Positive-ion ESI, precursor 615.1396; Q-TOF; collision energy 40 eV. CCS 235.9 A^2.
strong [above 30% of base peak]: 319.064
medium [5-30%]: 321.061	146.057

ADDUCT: [2M+Na]+
FORMULA: C12H13FN4O2S
GROUPS: sulfonamide, benzene ring, aryl fluoride
SMILES: Cc1ccc(F)c(S(=O)(=O)N2CCCn3ncnc32)c1
NAME: 4-(2-fluoro-5-methylbenzenesulfonyl)-4H,5H,6H,7H-[1,2,4]triazolo[1,5-a]pyrimidine
